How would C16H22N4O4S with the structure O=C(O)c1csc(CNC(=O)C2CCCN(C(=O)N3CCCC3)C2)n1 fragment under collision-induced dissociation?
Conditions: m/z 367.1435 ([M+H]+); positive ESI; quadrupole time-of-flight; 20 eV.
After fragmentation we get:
strong (>30%): 209.1294 367.1445
medium (5-30%): 208.0909 252.0802 296.0701
weak (<5%): 72.0814 98.0610 278.0598
CCS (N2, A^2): 177.0
